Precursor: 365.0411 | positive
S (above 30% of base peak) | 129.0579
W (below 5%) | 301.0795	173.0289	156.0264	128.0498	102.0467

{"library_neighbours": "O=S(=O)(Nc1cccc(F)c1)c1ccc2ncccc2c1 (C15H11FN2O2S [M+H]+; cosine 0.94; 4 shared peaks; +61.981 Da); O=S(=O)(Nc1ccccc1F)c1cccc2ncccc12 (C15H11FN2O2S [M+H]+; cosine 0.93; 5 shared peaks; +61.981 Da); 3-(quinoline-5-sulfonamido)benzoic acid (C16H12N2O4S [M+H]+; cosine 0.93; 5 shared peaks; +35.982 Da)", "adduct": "[M+H]+", "candidate_formulas": "C16H10F2N2O4S (+2.4 ppm), C7H13F5N2O7S (-7.0 ppm), C9H11ClFN8O3P (-7.2 ppm), C10H15ClF2N2O6S (+8.5 ppm); 174 CHNOPSFCl formulas within 10 ppm", "formula": "C16H10F2N2O4S", "fragments": "128.0498 C9H6N+", "smiles": "O=C(O)c1cc(NS(=O)(=O)c2cccc3ncccc23)c(F)cc1F", "name": "2,4-difluoro-5-(quinoline-5-sulfonamido)benzoic acid", "instrument": "Bruker timsTOF Pro 2", "collision_energy": "40 eV", "ccs": "174.2"}
